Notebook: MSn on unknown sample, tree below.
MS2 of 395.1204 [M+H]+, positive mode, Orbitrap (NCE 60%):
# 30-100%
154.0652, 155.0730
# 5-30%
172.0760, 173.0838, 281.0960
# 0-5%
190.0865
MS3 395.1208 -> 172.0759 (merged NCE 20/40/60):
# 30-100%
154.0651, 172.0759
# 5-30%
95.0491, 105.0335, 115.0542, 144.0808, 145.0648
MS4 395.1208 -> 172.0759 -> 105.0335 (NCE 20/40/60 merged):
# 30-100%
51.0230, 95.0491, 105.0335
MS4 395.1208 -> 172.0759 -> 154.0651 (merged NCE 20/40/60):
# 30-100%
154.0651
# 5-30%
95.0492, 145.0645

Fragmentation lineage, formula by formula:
C17H23N4O3S2+ -(C6H13N3O2S2)-> C11H10NO+ -(H2O)-> C11H8N+
FORMULA	C17H22N4O3S2
SMILES	Cc1cnc(NC(=O)c2cc(S(=O)(=O)N(C)C)ccc2N2CCCC2)s1
